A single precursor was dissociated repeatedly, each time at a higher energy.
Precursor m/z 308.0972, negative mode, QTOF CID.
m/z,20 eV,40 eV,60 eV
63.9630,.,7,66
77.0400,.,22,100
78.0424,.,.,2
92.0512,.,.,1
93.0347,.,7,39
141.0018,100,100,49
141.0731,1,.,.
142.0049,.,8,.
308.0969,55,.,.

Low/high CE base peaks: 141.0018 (C6H5O2S-) / 77.0400 (C6H5-).
Which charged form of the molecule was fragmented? [M-H]-
Formula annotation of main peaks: 141.0018 C6H5O2S-, 93.0347 C6H5O-, 77.0400 C6H5-, 63.9630 O2S-
Q: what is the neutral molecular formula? C15H19NO4S
Identify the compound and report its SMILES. O=C(O)C1CC2CCCCC2N1S(=O)(=O)c1ccccc1
